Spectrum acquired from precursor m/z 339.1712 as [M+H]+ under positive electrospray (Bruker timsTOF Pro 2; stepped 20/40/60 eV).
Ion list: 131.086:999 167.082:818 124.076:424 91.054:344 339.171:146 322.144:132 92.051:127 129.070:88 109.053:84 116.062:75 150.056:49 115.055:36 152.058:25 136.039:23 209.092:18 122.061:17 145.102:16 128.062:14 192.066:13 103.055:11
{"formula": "C20H22N2O3", "smiles": "COc1ccc(C(N)=O)cc1NC(=O)CC1CCCc2ccccc21", "name": "4-methoxy-3-[2-(1,2,3,4-tetrahydronaphthalen-1-yl)acetamido]benzamide"}
